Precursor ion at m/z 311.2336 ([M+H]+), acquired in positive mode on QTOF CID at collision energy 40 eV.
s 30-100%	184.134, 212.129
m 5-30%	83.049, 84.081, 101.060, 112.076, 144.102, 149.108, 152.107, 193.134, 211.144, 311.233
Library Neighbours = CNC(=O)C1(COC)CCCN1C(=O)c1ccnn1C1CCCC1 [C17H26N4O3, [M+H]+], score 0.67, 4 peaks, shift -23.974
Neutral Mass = 310.2256
Candidate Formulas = C10H30N8OS (0.0 ppm), C17H30N2O3 (+2.2 ppm), C12H31ClN6O (+5.0 ppm), C17H30F4 (-6.6 ppm), C10H27FN8O2 (+7.2 ppm); 11 CHNOPSFCl formulas within 10 ppm
Formula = C17H30N2O3
Precursor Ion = C17H31N2O3+
Fragments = 212.129 C11H18NO3+, 193.134 C11H17N2O+, 184.134 C10H18NO2+, 152.107 C9H14NO+, 149.108 C9H13N2+, 144.102 C7H14NO2+, 101.060 C5H9O2+, 84.081 C5H10N+
Smiles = O=C(O)CCCCN1CCCC(C(=O)NC2CCCCC2)C1
